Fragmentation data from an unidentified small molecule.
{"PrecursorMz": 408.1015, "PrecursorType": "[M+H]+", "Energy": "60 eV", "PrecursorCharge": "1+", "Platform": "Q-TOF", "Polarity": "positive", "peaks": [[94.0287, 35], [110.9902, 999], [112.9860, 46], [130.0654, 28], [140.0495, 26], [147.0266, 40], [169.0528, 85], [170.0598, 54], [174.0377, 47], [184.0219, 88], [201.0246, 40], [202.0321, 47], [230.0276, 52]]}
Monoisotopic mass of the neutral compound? 407.0940. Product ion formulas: 230.0276 C12H8NO2S+, 202.0321 C11H8NOS+, 184.0219 C11H6NS+, 174.0377 C10H8NS+, 110.9902 C5H3OS+. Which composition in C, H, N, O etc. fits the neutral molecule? C21H17N3O4S. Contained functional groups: amide, benzene ring, thiophene. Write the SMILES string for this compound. NC(=O)C1CN(C(=O)c2cccc(NC(=O)c3cccs3)c2)c2ccccc2O1.
